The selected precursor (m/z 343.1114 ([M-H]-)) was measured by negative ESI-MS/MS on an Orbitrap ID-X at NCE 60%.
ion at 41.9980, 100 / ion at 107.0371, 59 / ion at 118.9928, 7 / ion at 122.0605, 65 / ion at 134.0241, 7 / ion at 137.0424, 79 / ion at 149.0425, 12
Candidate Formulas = C18H20N2O3S (-2.3 ppm), C18H23ClF2S (+2.8 ppm), C12H25ClN2O5S (+4.1 ppm); 43 CHNOPSFCl formulas within 5 ppm
Formula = C18H20N2O3S
Smiles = C1CCCc2sc(C(=O)NCC(=O)Nc3cccc(OC)c3)cc21
